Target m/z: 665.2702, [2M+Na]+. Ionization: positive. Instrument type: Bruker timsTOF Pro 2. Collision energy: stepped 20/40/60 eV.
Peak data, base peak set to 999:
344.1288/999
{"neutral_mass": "321.1399", "formula": "C17H23NO3S", "precursor_ion": "C34H46N2NaO6S2+", "rdbe": "7"}
